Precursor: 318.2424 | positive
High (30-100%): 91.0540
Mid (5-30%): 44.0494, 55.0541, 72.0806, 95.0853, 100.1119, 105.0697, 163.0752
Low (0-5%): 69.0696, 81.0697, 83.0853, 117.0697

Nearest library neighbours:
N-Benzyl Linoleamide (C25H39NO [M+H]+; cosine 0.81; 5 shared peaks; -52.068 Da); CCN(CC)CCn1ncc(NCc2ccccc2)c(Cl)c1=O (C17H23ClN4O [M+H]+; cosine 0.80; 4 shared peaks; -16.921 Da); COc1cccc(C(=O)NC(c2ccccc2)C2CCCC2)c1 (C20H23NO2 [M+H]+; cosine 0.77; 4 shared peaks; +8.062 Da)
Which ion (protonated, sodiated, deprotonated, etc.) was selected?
[M+H]+
Which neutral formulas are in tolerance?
C20H31NO2 (-1.1 ppm), C15H32ClN5 (+1.6 ppm), C13H28FN7O (+3.7 ppm), C17H32FNO3 (-4.7 ppm); 5 CHNOPSFCl formulas within 5 ppm
Formula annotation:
C20H31NO2
DBE:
6
What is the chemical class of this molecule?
Benzenoids / Benzene and substituted derivatives
Assigned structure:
CCN(CC)CCOC(=O)C(c1ccccc1)C1CCCCC1
Which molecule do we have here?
drofenine
MS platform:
Orbitrap ID-X
Collision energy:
60% (normalized)
